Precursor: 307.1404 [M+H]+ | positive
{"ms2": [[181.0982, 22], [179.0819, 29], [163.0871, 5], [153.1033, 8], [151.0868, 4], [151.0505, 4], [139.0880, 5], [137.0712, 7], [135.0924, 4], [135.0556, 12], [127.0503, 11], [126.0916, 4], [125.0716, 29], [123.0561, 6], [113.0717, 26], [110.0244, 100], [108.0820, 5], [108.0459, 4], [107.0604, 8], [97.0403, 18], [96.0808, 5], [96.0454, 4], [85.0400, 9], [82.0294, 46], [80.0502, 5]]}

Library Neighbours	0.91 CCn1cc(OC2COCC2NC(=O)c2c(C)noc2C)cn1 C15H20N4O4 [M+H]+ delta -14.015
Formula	C14H18N4O4
Precursor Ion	C14H19N4O4+
Smiles	CCn1cc(OC2COCC2NC(=O)c2ocnc2C)cn1
Instrument	Bruker timsTOF Pro 2
Collision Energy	40 eV
Ccs	170.8
